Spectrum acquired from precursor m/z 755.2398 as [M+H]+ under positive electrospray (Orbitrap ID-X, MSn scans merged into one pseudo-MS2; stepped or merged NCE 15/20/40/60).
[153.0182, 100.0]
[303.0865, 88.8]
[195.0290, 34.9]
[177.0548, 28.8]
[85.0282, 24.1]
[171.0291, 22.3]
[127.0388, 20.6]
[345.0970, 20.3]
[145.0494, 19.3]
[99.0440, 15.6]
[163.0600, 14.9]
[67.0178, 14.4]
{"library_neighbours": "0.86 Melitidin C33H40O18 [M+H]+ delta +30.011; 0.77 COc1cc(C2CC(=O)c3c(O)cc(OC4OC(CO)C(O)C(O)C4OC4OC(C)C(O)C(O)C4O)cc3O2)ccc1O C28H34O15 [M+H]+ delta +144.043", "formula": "C34H42O19", "fragments": "345.0970 C18H17O7+, 303.0865 C16H15O6+, 195.0290 C9H7O5+, 177.0548 C10H9O3+, 171.0291 C7H7O5+, 153.0182 C7H5O4+, 127.0388 C6H7O3+, 85.0282 C4H5O2+", "class": "Phenylpropanoids and polyketides > Flavonoids > Flavonoid glycosides", "smiles": "COc1cc(C2CC(=O)c3c(O)cc(OC4OC(COC(=O)CC(C)(O)CC(=O)O)C(O)C(O)C4OC4OC(C)C(O)C(O)C4O)cc3O2)ccc1O"}
